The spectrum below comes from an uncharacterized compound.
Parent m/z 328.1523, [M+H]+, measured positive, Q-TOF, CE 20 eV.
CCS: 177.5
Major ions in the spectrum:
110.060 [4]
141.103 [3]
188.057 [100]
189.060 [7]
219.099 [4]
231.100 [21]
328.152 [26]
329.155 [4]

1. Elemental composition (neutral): C15H17N7O2
2. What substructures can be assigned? urea; pyrazole; pyrimidine
3. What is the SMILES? Cc1noc(C)c1CN(C)C(=O)Nc1cnn(-c2ncccn2)c1
